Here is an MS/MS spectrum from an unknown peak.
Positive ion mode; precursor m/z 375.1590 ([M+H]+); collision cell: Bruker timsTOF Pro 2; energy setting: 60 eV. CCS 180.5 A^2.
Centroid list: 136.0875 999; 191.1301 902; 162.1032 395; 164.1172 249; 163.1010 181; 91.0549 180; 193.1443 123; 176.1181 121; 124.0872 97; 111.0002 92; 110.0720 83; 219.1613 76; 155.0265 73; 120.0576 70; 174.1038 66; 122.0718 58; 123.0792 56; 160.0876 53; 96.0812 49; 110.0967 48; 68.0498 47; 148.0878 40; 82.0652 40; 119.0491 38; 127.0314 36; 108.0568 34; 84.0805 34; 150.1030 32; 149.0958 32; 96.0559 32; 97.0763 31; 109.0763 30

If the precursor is [M+H]+, then M = 375.1590 - 1.0073 = 374.1517 Da.
formula_candidates=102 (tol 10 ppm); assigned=C19H23ClN4O2; error=+2.1 ppm; rdbe=10
Annotated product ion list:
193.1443 C10H17N4+, loss of C9H7ClO2
164.1172 C9H14N3+, loss of C10H10ClNO2
162.1032 C9H12N3+, loss of C10H12ClNO2
136.0875 C7H10N3+, loss of C12H14ClNO2
91.0549 C7H7+, loss of C12H17ClN4O2
Conclusion: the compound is Clc1ccccc1OC(C)C(=O)N1CCCC(c2n[nH]c(C3CC3)n2)C1, formula C19H23ClN4O2.
